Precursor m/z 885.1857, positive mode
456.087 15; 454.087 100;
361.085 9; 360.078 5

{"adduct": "[2M+Na]+", "neutral_mass": "431.0973", "formula": "C20H21N3O4S2", "fragments": "360.078 C18H15N3NaO2S+", "name": "2-{4-[1-(ethanesulfonyl)-2,3-dihydro-1H-indol-5-yl]-1,3-thiazol-2-yl}-N-[(furan-2-yl)methyl]acetamide", "smiles": "CCS(=O)(=O)N1CCc2cc(-c3csc(CC(=O)NCc4ccco4)n3)ccc21", "instrument": "Bruker timsTOF Pro 2", "collision_energy": "40 eV", "ccs": "278.2"}
